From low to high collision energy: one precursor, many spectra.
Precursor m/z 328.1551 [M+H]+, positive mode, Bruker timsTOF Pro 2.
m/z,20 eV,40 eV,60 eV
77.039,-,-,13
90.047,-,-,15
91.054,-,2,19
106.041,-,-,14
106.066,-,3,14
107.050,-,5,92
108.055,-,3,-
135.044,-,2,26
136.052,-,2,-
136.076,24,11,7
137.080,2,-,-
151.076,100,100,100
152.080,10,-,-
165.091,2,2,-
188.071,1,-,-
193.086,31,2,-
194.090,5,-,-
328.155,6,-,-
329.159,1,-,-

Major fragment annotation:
193.086 C11H13O3+, 151.076 C9H11O2+, 136.076 C8H10NO+, 135.044 C8H7O2+, 107.050 C7H7O+, 106.066 C7H8N+, 106.041 C7H6O+, 91.054 C7H7+
Predicted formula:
C19H21NO4
Which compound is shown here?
1-(3,4-dihydro-2H-1,4-benzoxazin-4-yl)-3-(3,4-dimethoxyphenyl)propan-1-one
Translate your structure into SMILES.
COc1ccc(CCC(=O)N2CCOc3ccccc32)cc1OC
